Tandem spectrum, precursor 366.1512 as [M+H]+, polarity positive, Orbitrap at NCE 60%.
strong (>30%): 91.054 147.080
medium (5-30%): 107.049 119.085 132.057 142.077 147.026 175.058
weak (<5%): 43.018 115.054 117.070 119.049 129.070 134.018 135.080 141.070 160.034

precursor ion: C22H24NO2S+
formula: C22H23NO2S
rdbe: 12
smiles: COc1ccccc1C1(C(=O)NC(C)Cc2csc3ccccc23)CC1
name: N-[1-(1-Benzothiophen-3-yl)propan-2-yl]-1-(2-methoxyphenyl)cyclopropane-1-carboxamide
